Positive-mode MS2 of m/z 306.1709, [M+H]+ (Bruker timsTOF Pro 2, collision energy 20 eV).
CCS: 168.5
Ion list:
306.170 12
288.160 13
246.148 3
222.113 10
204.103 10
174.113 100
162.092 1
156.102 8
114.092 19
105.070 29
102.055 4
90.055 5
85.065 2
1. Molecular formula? C17H23NO4
2. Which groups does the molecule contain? carboxylic acid; amide; benzene ring
3. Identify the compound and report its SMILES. C(C(=O)N(CCC(=O)O)C1CCOCC1)c1ccccc1C
